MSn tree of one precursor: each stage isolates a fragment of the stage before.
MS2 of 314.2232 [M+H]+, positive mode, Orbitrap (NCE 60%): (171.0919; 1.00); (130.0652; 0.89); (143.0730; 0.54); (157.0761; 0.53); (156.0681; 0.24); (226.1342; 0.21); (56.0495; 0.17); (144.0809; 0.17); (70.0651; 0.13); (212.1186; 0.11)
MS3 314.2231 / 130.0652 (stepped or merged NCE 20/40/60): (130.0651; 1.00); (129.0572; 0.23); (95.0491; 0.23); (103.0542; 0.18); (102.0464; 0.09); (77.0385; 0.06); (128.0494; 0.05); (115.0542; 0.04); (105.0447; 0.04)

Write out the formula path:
C19H28N3O+, minus C10H20N2O gives C9H8N+
1. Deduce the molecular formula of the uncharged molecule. C19H27N3O
2. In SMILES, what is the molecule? CC(C)(C)C(O)CN1CCN(c2ccnc3ccccc23)CC1
